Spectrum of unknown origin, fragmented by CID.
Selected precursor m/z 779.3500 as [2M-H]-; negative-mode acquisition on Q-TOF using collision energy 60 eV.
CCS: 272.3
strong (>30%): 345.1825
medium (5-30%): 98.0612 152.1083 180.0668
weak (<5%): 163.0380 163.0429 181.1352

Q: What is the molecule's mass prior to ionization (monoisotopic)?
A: 390.1791
Q: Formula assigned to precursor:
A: C40H51N4O12-
Q: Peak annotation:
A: 345.1825 C19H25N2O4-; 181.1352 C10H17N2O-; 180.0668 C9H10NO3-; 152.1083 C9H14NO-; 98.0612 C5H8NO-
Q: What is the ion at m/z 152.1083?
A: C9H14NO-
Q: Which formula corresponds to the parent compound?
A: C20H26N2O6
Q: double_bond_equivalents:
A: 9
Q: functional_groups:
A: carboxylic acid; amide; methoxy; benzene ring; piperidine
Q: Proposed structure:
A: COc1ccc(C(=O)N2CCC(NC(=O)C3(C(=O)O)CCC3)CC2)c(OC)c1
